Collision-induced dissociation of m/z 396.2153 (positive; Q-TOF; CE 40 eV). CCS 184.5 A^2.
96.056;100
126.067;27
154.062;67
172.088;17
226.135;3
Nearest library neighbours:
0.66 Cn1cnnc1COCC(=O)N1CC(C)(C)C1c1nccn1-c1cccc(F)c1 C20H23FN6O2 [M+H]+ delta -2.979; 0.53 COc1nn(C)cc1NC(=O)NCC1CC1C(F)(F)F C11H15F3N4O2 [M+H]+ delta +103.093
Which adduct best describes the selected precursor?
[M+H]+
What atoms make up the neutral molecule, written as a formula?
C20H25N7O2
Interpreted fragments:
226.135 C14H16N3+; 172.088 C10H10N3+; 154.062 C6H8N3O2+; 126.067 C5H8N3O+; 96.056 C4H6N3+
What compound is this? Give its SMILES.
Cn1cnnc1COCC(=O)N1Cc2cnn(-c3ccccn3)c2CC(C)(C)C1
